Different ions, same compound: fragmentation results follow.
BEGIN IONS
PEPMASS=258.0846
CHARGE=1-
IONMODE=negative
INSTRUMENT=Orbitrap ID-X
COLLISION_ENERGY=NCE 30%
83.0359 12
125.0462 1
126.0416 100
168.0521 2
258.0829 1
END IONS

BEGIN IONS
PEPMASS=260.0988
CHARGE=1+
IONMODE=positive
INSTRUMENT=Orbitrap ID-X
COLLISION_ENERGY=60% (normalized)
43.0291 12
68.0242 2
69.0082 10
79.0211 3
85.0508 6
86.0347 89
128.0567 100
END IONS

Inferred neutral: 259.0919 from 258.0846 as [M-H]-, 259.0915 from 260.0988 as [M+H]+
Q: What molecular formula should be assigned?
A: C8H13N5O5
Q: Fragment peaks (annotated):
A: from the [M-H]- precursor, 126.0416 C3H4N5O-, 83.0359 C2H3N4-
Q: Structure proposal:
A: c1(=O)nc(N)nc(N)n1C1OC(CO)C(O)C1O
Q: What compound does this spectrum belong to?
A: 6-Amino-5-azacytidine
